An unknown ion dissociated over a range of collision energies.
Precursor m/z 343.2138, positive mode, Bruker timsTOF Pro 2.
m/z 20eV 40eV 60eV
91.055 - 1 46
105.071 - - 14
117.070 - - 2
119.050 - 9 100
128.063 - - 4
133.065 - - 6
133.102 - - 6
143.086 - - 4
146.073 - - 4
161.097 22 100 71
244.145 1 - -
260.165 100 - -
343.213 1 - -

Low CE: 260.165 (C16H22NO2+) most intense. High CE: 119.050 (C8H7O+) most intense.
- Ionization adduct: [M+H]+
- What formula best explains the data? C19H26N4O2
- Identify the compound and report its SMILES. COC1CC(c2nncn2C)N(Cc2cccc3c2OC(C)(C)C3)C1
